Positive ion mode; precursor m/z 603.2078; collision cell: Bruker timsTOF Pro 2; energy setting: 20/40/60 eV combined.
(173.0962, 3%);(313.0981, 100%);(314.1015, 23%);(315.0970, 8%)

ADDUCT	[2M+Na]+
FORMULA	C15H18N2O2S
FRAGMENTS	313.0981 C15H18N2NaO2S+
SMILES	Cc1cnc(C(C)(C)NC(=O)Cc2cccc(O)c2)s1
